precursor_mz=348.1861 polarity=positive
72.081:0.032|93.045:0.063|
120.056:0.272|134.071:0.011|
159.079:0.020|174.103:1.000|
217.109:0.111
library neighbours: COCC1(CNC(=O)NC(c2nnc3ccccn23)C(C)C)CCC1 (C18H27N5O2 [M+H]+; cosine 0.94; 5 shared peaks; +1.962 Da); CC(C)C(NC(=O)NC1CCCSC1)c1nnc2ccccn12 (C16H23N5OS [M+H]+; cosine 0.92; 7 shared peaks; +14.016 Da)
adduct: [M+H]+
formula: C17H25N5OS
groups: urea, thioether, pyridine
smiles: CSC1CCC(NC(=O)NC(c2nnc3ccccn23)C(C)C)C1
name: 1-(2-methyl-1-{[1,2,4]triazolo[4,3-a]pyridin-3-yl}propyl)-3-[3-(methylsulfanyl)cyclopentyl]urea
instrument: Bruker timsTOF Pro 2
collision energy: 40 eV
ccs: 188.8
